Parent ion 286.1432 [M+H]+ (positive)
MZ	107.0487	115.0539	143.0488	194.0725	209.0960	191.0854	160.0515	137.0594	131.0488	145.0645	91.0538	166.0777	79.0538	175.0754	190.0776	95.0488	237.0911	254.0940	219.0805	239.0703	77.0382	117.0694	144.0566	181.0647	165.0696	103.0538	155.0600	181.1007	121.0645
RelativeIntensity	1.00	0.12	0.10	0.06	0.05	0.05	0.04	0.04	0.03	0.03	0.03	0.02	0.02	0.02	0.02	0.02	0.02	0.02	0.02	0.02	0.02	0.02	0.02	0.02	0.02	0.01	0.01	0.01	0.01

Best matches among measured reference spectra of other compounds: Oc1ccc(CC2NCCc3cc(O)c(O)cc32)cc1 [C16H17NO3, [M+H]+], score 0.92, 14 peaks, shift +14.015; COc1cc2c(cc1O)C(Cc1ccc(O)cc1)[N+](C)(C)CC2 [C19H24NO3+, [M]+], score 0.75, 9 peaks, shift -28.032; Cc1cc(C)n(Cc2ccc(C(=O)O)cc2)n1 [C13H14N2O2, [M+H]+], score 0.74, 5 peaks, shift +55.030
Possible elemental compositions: C17H19NO3 (-2.0 ppm), C8H21FN5O3P (-2.4 ppm), C10H16FN7O2 (+3.4 ppm); 12 CHNOPSFCl formulas within 5 ppm
Q: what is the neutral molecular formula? C17H19NO3
Major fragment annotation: 209.0960 C15H13O+; 194.0725 C14H10O+; 191.0854 C15H11+; 160.0515 C10H8O2+; 143.0488 C10H7O+; 137.0594 C8H9O2+; 115.0539 C9H7+; 107.0487 C7H7O+
Which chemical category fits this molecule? Isoquinolines and derivatives
Candidate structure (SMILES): COc1cc2c(cc1O)C(Cc1ccc(O)cc1)NCC2
Can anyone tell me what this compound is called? Coclaurine
Producer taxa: Annona muricata, Stephania excentrica and others
MS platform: Orbitrap ID-X
CE: 60% (normalized)
